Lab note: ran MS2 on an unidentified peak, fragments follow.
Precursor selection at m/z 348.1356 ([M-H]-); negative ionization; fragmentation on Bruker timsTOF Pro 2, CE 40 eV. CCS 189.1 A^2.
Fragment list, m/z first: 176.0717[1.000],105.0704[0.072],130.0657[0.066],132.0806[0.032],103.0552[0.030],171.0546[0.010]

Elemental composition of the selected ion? C20H18N3O3-. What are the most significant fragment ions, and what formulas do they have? 176.0717 C10H10NO2-, 132.0806 C9H10N-, 130.0657 C9H8N-, 105.0704 C8H9-, 103.0552 C8H7-. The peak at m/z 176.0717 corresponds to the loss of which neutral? C10H8N2O. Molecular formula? C20H19N3O3. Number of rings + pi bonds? 13. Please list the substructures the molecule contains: carboxylic acid, amide, benzene ring, pyrazole. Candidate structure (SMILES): Cn1nc(CC(=O)N2Cc3ccccc3CC2C(=O)O)c2ccccc21. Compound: 2-[2-(1-methyl-1H-indazol-3-yl)acetyl]-1,2,3,4-tetrahydroisoquinoline-3-carboxylic acid.
